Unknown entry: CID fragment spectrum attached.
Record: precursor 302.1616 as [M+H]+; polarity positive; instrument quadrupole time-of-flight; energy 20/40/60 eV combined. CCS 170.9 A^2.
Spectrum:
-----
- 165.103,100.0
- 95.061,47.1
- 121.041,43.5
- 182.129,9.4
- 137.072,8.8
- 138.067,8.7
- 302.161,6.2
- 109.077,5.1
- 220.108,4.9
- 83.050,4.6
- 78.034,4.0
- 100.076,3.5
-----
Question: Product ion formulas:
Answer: 182.129 C9H16N3O+, 165.103 C9H13N2O+, 137.072 C7H9N2O+, 121.041 C6H5N2O+, 95.061 C5H7N2+
Question: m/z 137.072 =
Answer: C7H9N2O+
Question: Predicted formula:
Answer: C15H19N5O2
Question: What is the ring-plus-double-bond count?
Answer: 9
Question: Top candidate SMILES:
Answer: Cn1cc(C2OCCCC2NC(=O)Nc2cccnc2)cn1
